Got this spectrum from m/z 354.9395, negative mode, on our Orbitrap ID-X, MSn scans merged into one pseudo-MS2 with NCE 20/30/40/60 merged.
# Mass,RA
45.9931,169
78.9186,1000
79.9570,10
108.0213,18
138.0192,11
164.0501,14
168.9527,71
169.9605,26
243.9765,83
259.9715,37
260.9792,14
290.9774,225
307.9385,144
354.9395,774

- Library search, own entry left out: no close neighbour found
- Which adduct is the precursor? [M-H]-
- Deduce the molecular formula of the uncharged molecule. C12H9BrN2O4S
- Peak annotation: 307.9385 C12H7BrNO2S-, 168.9527 C6H4BrN-, 78.9186 Br-, 45.9931 NO2-
- Rings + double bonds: 9
- Which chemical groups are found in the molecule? aniline nitrogen; nitro; sulfonamide; benzene ring; aryl bromide
- Any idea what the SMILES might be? O=[N+]([O-])c1ccccc1S(=O)(=O)Nc1ccc(Br)cc1
